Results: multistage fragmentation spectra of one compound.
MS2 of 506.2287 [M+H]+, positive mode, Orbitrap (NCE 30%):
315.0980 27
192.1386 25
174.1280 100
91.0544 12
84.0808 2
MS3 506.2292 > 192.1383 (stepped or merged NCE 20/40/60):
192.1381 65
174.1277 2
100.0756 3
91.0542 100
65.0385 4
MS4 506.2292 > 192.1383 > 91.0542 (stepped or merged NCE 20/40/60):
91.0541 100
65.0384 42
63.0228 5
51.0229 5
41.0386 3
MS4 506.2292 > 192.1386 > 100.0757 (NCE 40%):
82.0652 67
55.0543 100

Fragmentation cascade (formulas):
C28H32N3O6+ -(C16H14N2O5)-> C12H18NO+ -(C5H11NO)-> C7H7+
C28H32N3O6+ -(C16H14N2O5)-> C12H18NO+ -(C7H8)-> C5H10NO+
formula	C28H31N3O6
smiles	COC(=O)C1=C(C)NC(C)=C(C(=O)OC2CCCN(Cc3ccccc3)C2)C1c1cccc([N+](=O)[O-])c1
name	Benidipine
